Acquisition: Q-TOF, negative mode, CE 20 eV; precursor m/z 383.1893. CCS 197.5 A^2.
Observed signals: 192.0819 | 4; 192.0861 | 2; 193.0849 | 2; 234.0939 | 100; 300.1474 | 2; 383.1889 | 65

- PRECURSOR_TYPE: [M-H]-
- Which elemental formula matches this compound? C21H25FN4O2
- Write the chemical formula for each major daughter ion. 234.0939 C13H13FNO2-
- Anyone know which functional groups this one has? amide; lactam; benzene ring; pyrazole; aryl fluoride
- Propose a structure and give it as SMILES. n1ccc(C2C(C(=O)NCc3ccc(F)c(C)c3)CCC(=O)N2C2CC2)n1C
